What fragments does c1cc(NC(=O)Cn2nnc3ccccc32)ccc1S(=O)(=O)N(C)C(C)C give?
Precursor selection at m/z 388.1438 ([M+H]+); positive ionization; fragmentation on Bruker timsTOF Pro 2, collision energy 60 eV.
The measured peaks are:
BEGIN PEAKS
199.0536 (I=21) "C8H11N2O2S+"
195.0917 (I=13)
194.0843 (I=23)
193.0767 (I=24)
180.0688 (I=9)
167.0734 (I=49)
166.0656 (I=16)
151.0550 (I=8)
141.0708 (I=15)
134.0612 (I=9) "C8H8NO+"
133.0529 (I=24)
132.0451 (I=8) "C8H6NO+"
121.0525 (I=16)
120.0567 (I=12) "C6H6N3+"
120.0452 (I=38) "C7H6NO+"
106.0659 (I=15) "C7H8N+"
105.0581 (I=71) "C7H7N+"
104.0508 (I=100) "C7H6N+"
92.0262 (I=15)
77.0397 (I=23) "C6H5+"
END PEAKS
